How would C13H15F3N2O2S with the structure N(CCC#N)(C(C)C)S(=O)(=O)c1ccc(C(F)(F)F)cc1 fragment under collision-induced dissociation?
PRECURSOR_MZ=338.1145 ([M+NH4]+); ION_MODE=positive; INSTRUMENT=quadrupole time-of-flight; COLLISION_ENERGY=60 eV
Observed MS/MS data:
145.0267:100 150.0349:10 155.0554:10 120.0365:9 149.0517:7 95.0300:7 173.0326:6 105.0695:6 124.0541:4 154.0481:4 143.0325:3
